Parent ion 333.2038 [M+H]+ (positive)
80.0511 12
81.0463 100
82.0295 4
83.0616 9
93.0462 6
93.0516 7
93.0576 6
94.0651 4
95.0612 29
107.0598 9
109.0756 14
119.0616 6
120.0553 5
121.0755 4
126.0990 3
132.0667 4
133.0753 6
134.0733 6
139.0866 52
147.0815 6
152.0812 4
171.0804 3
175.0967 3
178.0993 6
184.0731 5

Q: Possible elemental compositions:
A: C16H24N6O2 (+1.4 ppm), C16H32N2OS2 (+2.8 ppm), C11H24F4N6O (+5.3 ppm), C24H25F (+7.5 ppm); 26 CHNOPSFCl formulas within 10 ppm
Q: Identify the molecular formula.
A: C16H24N6O2
Q: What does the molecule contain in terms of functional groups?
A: lactam, methoxy, secondary amine, pyrazole
Q: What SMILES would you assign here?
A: COCCn1cc(CNC2CC(=O)N(C)C2c2ccnn2C)cn1
Q: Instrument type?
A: Bruker timsTOF Pro 2
Q: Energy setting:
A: 60 eV
Q: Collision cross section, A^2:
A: 173.7
